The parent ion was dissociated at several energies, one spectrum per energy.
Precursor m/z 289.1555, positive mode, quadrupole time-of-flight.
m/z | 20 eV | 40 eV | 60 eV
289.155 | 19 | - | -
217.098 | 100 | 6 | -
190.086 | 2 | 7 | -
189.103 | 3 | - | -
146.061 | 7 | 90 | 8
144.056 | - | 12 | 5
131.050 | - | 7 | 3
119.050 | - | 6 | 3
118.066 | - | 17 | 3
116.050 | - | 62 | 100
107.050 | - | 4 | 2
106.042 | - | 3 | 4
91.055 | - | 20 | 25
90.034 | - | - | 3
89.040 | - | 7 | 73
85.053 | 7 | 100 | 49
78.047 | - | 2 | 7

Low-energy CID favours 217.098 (C12H13N2O2+), whereas high-energy CID favours 116.050 (C8H6N+).
Question: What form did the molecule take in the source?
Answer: [M+H]+
Question: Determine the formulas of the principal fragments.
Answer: 217.098 C12H13N2O2+; 146.061 C9H8NO+; 118.066 C8H8N+; 116.050 C8H6N+; 91.055 C7H7+; 89.040 C7H5+; 85.053 C4H7NO+
Question: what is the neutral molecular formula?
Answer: C16H20N2O3
Question: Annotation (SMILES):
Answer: c1cc(OCC(=O)N2CCOCC2(C)C)ccc1CC#N
